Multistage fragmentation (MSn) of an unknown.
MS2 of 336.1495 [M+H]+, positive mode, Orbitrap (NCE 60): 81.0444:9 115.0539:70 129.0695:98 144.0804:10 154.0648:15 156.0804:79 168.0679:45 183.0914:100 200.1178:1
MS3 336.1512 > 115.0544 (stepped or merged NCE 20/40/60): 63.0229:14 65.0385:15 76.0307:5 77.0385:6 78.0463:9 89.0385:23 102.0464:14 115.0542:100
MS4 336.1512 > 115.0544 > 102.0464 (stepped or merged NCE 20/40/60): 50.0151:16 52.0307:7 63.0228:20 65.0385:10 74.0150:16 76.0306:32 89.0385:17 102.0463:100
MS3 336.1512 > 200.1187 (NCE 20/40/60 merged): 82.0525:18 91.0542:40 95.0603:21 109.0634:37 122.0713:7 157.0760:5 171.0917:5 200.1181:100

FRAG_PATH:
C20H19FN3O+ -(C11H12FN3O)-> C9H7+ -(CH)-> C8H6+
C20H19FN3O+ -(C8H5FO)-> C12H14N3+
Q: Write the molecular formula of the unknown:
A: C20H18FN3O
Q: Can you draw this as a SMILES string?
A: O=C(Cc1ccccc1F)N1CCc2[nH]cnc2C1c1ccccc1
Q: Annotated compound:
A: 2-(2-FLUOROPHENYL)-1-{4-PHENYL-1H,4H,5H,6H,7H-IMIDAZO[4,5-C]PYRIDIN-5-YL}ETHAN-1-ONE
